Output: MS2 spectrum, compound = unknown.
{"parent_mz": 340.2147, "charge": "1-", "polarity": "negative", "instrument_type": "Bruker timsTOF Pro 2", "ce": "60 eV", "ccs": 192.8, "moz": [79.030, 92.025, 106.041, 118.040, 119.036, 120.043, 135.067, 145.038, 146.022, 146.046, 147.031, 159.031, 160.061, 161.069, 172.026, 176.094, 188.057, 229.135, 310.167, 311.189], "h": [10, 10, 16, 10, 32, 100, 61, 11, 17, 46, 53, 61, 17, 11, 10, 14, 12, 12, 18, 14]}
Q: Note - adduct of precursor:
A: [M-H]-
Q: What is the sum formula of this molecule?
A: C19H27N5O
Q: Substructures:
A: amide, pyrazole
Q: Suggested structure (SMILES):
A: Cn1cc(-c2nn(C)cc2NC(=O)C2CCC3CCCCC3C2)cn1
